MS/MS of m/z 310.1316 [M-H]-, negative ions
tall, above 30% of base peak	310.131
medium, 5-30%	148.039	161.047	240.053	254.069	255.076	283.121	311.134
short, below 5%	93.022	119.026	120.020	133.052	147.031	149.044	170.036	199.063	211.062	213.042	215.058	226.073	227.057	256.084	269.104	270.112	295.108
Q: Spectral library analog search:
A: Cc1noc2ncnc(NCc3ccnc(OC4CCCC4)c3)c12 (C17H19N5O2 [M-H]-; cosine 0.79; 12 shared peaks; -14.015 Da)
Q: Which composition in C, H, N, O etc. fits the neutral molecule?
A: C16H17N5O2
Q: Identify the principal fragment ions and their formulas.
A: 283.121 C15H15N4O2-, 254.069 C12H8N5O2-, 240.053 C11H6N5O2-, 161.047 C7H5N4O-, 147.031 C6H3N4O-
Q: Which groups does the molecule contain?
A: pyridine, pyrimidine
Q: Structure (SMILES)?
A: Cc1noc2ncnc(NCc3ccnc(OCC4CC4)c3)c12
Q: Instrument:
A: Bruker timsTOF Pro 2
Q: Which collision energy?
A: stepped 20/40/60 eV
